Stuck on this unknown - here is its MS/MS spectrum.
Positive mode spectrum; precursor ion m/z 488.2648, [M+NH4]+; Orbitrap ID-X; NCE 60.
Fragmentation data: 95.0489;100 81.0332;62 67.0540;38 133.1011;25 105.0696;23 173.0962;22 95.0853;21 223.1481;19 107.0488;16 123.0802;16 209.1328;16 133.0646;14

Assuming [M+NH4]+, what neutral mass results? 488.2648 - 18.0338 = 470.2310 Da.
There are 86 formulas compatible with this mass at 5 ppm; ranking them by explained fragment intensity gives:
C23H31ClN8O +0.1 ppm, 100%
C22H31N8O2P +0.5 ppm, 100%
C28H38O2S2 -0.7 ppm, 100%
C27H34O7 +1.1 ppm, 100%
C28H30N4O3 -1.7 ppm, 100%
Equal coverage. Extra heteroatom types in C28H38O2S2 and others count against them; C27H34O7 stands (+1.1 ppm, RDBE 11).
Explaining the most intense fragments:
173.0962 C12H13O+, loss of C15H25NO6
133.1011 C10H13+, loss of C17H25NO7
105.0696 C8H9+, loss of C19H29NO7
95.0853 C7H11+, loss of C20H27NO7
95.0489 C6H7O+, loss of C21H31NO6
81.0332 C5H5O+, loss of C22H33NO6
67.0540 C5H7+, loss of C22H31NO7
Each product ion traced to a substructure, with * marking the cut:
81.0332 *C(*)c1ccoc1
Into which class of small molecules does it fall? Triterpenoids
Confirmed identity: Methyl angolensate, C27H34O7, C=C1C2CCC3(C)C(c4ccoc4)OC(=O)CC13OC1CC(=O)C(C)(C)C(CC(=O)OC)C12C
